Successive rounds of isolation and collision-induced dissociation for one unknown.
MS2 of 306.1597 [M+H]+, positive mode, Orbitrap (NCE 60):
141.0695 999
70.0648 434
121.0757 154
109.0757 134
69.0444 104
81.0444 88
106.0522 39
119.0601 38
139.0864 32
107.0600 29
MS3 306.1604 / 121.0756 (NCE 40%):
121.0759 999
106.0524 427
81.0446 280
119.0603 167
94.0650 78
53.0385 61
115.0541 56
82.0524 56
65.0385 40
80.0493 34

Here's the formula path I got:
C19H20N3O+, minus C12H11NO gives C7H9N2+
- Formula: C19H19N3O
- Enter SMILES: c1ccc2ccccc2c1CC(=O)N1CC(Cn2ccnc2)C1
